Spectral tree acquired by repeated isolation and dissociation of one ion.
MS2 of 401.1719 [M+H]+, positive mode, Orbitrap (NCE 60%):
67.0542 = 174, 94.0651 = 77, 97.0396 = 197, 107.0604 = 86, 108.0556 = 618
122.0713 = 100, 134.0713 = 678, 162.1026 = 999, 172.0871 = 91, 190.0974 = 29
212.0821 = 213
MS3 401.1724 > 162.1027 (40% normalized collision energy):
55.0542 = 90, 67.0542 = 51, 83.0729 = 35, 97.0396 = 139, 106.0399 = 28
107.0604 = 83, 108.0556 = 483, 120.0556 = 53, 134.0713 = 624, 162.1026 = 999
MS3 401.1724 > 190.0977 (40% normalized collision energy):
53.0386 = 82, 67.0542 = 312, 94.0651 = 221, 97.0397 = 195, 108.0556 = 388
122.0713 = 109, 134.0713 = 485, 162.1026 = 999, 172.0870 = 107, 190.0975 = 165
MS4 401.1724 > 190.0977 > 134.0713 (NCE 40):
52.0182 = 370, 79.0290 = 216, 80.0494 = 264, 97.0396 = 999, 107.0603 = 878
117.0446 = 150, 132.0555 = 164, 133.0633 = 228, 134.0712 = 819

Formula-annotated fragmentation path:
C22H21N6O2+ -(C13H9N3O2)-> C9H12N3+
Question: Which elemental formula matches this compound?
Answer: C22H20N6O2
Question: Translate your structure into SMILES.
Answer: c1cncc(Oc2ccc(-c3noc(C4CCCN(c5cnccn5)C4)n3)cc2)c1
